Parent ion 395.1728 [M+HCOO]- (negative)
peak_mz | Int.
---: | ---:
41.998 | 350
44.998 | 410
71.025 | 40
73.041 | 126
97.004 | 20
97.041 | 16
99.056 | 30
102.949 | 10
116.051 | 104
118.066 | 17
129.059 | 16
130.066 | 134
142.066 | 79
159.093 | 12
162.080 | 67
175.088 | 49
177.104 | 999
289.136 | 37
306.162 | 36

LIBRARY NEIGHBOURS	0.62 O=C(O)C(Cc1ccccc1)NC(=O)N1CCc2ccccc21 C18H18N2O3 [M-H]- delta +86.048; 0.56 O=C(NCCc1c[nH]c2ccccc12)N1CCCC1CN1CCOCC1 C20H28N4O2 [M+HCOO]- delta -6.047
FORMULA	C20H22N4O2
FRAGMENTS	177.104 C10H13N2O-; 130.066 C9H8N-; 41.998 CNO-
DIAGNOSTIC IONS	41.998 = cyanate
SMILES	CC(NC(=O)C(Cc1c[nH]c2ccccc12)NC(N)=O)c1ccccc1
INSTRUMENT	Orbitrap ID-X
COLLISION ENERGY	NCE 60
